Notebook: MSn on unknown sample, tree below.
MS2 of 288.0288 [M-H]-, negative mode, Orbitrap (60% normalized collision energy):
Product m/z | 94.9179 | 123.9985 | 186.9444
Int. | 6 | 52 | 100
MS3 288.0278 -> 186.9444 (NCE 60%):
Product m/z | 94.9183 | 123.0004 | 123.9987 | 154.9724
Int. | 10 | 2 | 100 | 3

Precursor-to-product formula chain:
C11H15NO2PS2- -(C5H11NO)-> C6H4OPS2-
Q: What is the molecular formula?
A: C11H16NO2PS2
Q: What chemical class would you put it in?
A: Phenol ethers / Anisoles
Q: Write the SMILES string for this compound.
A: O1CCN(P(=S)(S)c2ccc(OC)cc2)CC1
